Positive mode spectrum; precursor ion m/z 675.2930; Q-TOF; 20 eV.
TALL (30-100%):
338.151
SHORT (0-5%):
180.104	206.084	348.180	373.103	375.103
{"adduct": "[2M+H]+", "formula": "C19H19N3O3", "smiles": "C1(c2cccc(O)c2)CN(C(=O)NCc2cccc(C#N)c2)CCO1"}
